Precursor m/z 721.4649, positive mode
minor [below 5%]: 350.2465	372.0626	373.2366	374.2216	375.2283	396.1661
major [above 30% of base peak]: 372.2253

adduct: [2M+Na]+
formula: C19H31N3O3
fragments: 372.2253 C19H31N3NaO3+
instrument: Bruker timsTOF Pro 2
collision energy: 20/40/60 eV combined
ccs: 273.4
